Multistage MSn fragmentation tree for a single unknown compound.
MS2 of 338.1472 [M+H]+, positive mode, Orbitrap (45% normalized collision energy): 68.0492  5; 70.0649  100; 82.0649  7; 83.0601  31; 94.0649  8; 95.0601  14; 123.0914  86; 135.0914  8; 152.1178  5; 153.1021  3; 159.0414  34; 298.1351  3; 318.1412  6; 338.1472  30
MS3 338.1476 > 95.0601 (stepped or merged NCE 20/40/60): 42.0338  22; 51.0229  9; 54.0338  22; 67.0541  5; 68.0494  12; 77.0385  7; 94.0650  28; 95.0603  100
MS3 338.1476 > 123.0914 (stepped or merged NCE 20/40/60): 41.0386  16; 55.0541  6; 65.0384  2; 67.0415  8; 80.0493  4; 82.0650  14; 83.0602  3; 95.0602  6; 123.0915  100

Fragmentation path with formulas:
C17H19F3N3O+ -(C12H12F3NO)-> C5H7N2+
C17H19F3N3O+ -(C10H8F3NO)-> C7H11N2+
Formula	C17H18F3N3O
Smiles	Cc1nccn1CC1CN(C(=O)Cc2cccc(C(F)(F)F)c2)C1
